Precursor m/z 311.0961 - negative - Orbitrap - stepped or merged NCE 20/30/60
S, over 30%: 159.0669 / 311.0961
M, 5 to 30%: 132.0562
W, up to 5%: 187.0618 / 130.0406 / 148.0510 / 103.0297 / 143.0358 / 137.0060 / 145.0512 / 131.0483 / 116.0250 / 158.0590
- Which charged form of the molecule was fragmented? [M-H]-
- Molecular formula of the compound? C16H16N4OS
- What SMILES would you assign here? S(C)c1ccc(C(O)CNc2ncnc3ncccc23)cc1
